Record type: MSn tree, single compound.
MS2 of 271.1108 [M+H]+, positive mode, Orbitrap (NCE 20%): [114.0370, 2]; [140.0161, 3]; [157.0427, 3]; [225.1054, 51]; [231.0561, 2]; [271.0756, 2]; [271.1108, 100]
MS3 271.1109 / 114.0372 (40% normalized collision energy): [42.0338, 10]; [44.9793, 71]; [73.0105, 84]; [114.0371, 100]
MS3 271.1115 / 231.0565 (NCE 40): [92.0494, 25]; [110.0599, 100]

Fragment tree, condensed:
C12H19N2O3S+, minus C7H11NO3 gives C5H8NS+
Q: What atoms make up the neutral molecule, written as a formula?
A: C12H18N2O3S
Q: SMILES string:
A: Cc1nc(C)c(C(=O)NC(C)(C(=O)O)C(C)C)s1
